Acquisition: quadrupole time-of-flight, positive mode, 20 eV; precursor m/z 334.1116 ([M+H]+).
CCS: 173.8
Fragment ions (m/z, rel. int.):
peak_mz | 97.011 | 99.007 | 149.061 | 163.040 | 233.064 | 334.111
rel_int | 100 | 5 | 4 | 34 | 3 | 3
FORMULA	C17H19NO4S
GROUPS	amide, methoxy, benzene ring, thiophene
SMILES	COCCN(Cc1cccs1)C(=O)c1ccc2c(c1)OCCO2
